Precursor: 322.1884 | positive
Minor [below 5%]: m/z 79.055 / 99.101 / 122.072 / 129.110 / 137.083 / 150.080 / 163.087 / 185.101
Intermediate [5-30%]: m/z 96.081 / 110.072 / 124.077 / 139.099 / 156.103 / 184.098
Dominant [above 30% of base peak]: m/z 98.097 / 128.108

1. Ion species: [M+H]+
2. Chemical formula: C15H23N5O3
3. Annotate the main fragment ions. 184.098 C9H14NO3+; 156.103 C8H14NO2+; 139.099 C6H11N4+; 128.108 C7H14NO+; 124.077 C7H10NO+; 110.072 C5H8N3+; 98.097 C6H12N+; 96.081 C6H10N+
4. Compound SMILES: COC1CCCCN(CC(=O)NCc2nncn2C2CC2)C1=O
5. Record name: N-[(4-cyclopropyl-4H-1,2,4-triazol-3-yl)methyl]-2-(3-methoxy-2-oxoazepan-1-yl)acetamide
6. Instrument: Bruker timsTOF Pro 2
7. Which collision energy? 40 eV
8. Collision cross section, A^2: 173.4
